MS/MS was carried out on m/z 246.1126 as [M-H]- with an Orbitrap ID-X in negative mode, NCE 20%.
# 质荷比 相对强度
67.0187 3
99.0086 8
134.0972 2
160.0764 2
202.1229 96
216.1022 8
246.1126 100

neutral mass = 247.1208
precursor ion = C14H16NO3-
neutral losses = CH2O (formaldehyde) to 216.1022, CO2 (carbon dioxide) to 202.1229
formula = C14H17NO3
smiles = c1(C)cc(C)cc(C)c1N1CC(C(=O)O)CC1=O
